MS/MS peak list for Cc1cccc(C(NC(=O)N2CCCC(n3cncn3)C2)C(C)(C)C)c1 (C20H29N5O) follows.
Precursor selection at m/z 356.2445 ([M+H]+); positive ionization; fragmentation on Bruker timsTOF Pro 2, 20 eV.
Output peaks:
mz,intensity,formula
69.0708,2,C5H9+
84.0815,17,C5H10N+
105.0705,27,C8H9+
119.0861,22,
127.0872,14,C6H11N2O+
153.1141,32,C7H13N4+
161.1332,97,C12H17+
179.0934,27,C8H11N4O+
196.1198,100,C8H14N5O+
287.2126,4,C18H27N2O+
356.2451,30,C20H30N5O+
